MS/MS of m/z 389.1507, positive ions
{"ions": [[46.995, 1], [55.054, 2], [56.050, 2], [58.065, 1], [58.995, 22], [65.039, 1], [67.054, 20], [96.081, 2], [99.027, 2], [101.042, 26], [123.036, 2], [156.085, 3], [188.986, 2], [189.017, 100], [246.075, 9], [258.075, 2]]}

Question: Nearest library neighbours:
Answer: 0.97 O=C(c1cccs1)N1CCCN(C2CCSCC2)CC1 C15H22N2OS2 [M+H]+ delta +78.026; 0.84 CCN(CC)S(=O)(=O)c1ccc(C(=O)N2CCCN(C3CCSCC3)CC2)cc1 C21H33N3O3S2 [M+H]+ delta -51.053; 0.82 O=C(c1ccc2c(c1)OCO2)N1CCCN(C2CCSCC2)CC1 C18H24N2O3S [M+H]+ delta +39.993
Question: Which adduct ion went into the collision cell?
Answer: [M+H]+
Question: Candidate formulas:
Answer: C18H23F3N2O2S (+0.5 ppm), C11H24N4O11 (-1.9 ppm), C14H27Cl2FN4O3 (-2.6 ppm), C15H30ClFN2O2S2 (+3.3 ppm); 64 CHNOPSFCl formulas within 5 ppm
Question: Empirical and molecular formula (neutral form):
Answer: C18H23F3N2O2S
Question: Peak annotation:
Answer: 101.042 C5H9S+, 67.054 C5H7+, 58.995 C2H3S+
Question: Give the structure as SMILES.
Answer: O=C(c1ccc(OC(F)(F)F)cc1)N1CCCN(C2CCSCC2)CC1
Question: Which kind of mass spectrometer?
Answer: Orbitrap ID-X
Question: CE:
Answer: NCE 60
